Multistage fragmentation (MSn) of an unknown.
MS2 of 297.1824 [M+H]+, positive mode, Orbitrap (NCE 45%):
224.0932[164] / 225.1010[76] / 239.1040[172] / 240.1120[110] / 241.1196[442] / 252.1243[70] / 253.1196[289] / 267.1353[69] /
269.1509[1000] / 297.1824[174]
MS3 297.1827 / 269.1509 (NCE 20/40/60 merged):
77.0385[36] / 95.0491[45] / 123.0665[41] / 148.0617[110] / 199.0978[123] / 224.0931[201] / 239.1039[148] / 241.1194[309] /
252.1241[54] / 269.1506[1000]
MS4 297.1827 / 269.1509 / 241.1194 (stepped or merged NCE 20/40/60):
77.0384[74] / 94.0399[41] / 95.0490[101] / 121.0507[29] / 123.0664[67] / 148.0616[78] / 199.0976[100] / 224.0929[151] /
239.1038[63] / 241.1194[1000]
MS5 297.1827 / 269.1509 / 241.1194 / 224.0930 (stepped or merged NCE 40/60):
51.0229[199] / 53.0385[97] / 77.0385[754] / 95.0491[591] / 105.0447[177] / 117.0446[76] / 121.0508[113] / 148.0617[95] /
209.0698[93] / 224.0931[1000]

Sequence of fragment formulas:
C16H21N6+, minus C2H4 gives C14H17N6+, minus C2H4 gives C12H13N6+, minus H3N gives C12H10N5+
Formula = C16H20N6
Smiles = CCN(CC)c1nc(Nc2ccccc2)c2cnn(C)c2n1
